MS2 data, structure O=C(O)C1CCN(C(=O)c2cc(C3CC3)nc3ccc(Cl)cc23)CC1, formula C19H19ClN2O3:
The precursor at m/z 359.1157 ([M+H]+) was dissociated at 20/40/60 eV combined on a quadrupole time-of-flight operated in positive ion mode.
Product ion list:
141.058 / 3 C10H7N+
162.011 / 5 C9H5ClN+
163.018 / 2
167.074 / 4 C12H9N+
168.081 / 4 C12H10N+
169.089 / 3 C12H11N+
176.027 / 6 C10H7ClN+
202.042 / 3 C12H9ClN+
203.051 / 5
204.058 / 40 C12H11ClN+
232.053 / 3 C13H11ClNO+
359.118 / 100 C19H20ClN2O3+
